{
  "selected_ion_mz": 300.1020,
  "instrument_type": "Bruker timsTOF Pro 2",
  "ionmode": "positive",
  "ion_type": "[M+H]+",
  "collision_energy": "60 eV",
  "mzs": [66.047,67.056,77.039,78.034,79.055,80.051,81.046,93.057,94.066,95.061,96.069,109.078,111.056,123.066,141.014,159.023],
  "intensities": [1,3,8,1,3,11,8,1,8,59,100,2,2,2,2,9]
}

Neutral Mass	299.0940
Candidate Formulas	C12H17N3O4S (+2.5 ppm), C10H19F2N3OS2 (+3.2 ppm), C12H17F4NOS (-6.6 ppm), C14H15F2NO4 (-7.3 ppm); 43 CHNOPSFCl formulas within 10 ppm
Formula	C12H17N3O4S
Fragments	159.023 C5H7N2O2S+, 96.069 C5H8N2+, 95.061 C5H7N2+, 94.066 C6H8N+, 81.046 C4H5N2+, 80.051 C5H6N+, 77.039 C6H5+, 67.056 C5H7+
Smiles	Cc1n[nH]c(C)c1S(=O)(=O)N1CC2(CCC2)C1C(=O)O
